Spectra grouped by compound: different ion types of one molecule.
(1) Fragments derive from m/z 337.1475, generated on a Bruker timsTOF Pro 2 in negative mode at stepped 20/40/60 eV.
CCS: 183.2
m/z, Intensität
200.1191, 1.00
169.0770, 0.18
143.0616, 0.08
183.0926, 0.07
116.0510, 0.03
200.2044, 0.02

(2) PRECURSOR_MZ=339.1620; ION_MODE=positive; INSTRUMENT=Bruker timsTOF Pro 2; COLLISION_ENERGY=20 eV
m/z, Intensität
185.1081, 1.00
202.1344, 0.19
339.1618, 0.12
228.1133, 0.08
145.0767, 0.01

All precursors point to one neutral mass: 338.1548 from 337.1475 as [M-H]-, 338.1547 from 339.1620 as [M+H]+.
Top-ranked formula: C19H19FN4O. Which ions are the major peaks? from the [M+H]+ precursor, 228.1133 C13H14N3O+; 202.1344 C12H16N3+. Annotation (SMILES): CCC(NC(=O)Nc1ccc(F)cc1)c1nc(-c2ccccc2)c[nH]1. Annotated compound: 1-(4-fluorophenyl)-3-[1-(4-phenyl-1H-imidazol-2-yl)propyl]urea.
